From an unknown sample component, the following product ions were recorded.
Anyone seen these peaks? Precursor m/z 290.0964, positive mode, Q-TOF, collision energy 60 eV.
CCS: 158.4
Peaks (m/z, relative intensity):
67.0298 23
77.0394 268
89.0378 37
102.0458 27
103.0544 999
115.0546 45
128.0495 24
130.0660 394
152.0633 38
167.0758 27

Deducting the [M+H-NH3]+ adduct from the precursor gives 290.0964 + 16.0193 = 306.1157 Da.
Accurate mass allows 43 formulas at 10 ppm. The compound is C14H18N4O2S (+2.0 ppm, 8 rings plus double bonds).
Annotated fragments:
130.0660 C9H8N+, loss of C5H8N2O2S
115.0546 C9H7+, loss of C5H9N3O2S
103.0544 C8H7+, loss of C6H9N3O2S
89.0378 C7H5+, loss of C7H11N3O2S
77.0394 C6H5+, loss of C8H11N3O2S; phenyl
Conclusion: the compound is CCn1nccc1S(=O)(=O)NC1Cc2ccccc2C1N, formula C14H18N4O2S.
